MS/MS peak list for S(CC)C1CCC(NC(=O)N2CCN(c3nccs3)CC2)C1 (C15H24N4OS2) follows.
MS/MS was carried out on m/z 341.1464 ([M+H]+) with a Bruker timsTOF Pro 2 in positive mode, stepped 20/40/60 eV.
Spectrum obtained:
67.0542:3 70.0650:3 100.0215:7 101.0170:3 127.0328:37 129.0735:2 153.0485:5 154.0451:3 170.0754:100 172.0727:7 196.0544:7 341.1469:12
